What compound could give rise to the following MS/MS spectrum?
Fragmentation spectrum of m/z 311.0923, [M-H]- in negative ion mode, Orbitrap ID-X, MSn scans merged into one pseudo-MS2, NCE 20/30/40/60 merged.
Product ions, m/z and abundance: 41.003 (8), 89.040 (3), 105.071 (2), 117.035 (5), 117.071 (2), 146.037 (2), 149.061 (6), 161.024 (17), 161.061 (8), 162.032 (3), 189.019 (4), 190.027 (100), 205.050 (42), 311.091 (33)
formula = C18H16O5
class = Benzenoids > Phenols > Methoxyphenols
groups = lactone, phenol, methoxy, benzene ring
name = Puerol B
smiles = O(C)c1ccc(C2=CC(=O)OC2Cc2ccc(O)cc2)c(O)c1
